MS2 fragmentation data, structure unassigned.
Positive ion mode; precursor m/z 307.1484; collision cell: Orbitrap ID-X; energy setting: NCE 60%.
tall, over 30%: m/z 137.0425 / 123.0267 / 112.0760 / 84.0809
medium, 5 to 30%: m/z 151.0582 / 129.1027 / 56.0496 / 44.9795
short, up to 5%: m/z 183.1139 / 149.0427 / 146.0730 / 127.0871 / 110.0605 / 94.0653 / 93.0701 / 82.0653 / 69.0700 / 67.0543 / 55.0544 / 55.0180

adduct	[M+H]+
fragments	137.0425 C8H9S+, 123.0267 C7H7S+, 112.0760 C6H10NO+
diagnostic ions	84.0809 = tetrahydropyridinium (piperidine type)
formula	C16H22N2O2S
rdbe	7
groups	amide; thioether; benzene ring; piperidine
name	1-(3-p-Tolylsulfanyl-propionyl)-piperidine-4-carboxylic acid amide
smiles	Cc1ccc(SCCC(=O)N2CCC(C(N)=O)CC2)cc1
